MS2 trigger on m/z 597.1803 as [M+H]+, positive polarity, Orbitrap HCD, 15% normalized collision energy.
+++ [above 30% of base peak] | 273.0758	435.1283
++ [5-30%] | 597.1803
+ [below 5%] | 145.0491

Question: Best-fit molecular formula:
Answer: C27H32O15
Question: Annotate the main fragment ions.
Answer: 435.1283 C21H23O10+; 273.0758 C15H13O5+
Question: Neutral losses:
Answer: C6H10O5 (an anhydrohexose) to 435.1283
Question: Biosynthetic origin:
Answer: Polyketides; Xanthones; Methyl xanthones
Question: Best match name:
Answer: Isorubrofusarin-6-O-|A-gentiobioside
Question: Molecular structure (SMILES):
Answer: COc1cc(OC2OC(COC3OC(CO)C(O)C(O)C3O)C(O)C(O)C2O)c2c(c1)cc(O)c1c(=O)cc(C)oc12
